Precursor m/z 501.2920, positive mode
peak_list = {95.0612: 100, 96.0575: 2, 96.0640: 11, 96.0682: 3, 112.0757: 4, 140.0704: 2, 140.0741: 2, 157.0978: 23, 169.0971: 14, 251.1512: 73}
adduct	[2M+H]+
formula	C12H18N4O2
fragments	251.1512 C12H19N4O2+, 169.0971 C8H13N2O2+, 157.0978 C7H13N2O2+, 112.0757 C6H10NO+, 95.0612 C5H7N2+
name	3-methyl-N-[(3-methyl-1H-pyrazol-4-yl)methyl]-2-oxopiperidine-3-carboxamide
smiles	Cc1n[nH]cc1CNC(=O)C1(C)CCCNC1=O
instrument	Bruker timsTOF Pro 2
collision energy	stepped 20/40/60 eV
ccs	217.4
